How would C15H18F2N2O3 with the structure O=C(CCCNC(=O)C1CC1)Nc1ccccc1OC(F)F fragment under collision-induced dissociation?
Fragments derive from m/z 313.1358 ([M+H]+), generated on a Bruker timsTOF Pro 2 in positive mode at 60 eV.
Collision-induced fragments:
**above 30% of base peak** 69.034 [C4H5O+], 86.060 [C4H8NO+], 132.044 [C8H6NO+]
**5-30%** 89.039, 90.034, 93.034, 104.049 [C7H6N+], 117.058 [C8H7N+], 120.045, 159.092 [C10H11N2+], 160.076 [C10H10NO+]
**below 5%** 92.050 [C6H6N+], 115.054, 131.062, 177.102 [C10H13N2O+], 187.089
CCS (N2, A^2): 171.6
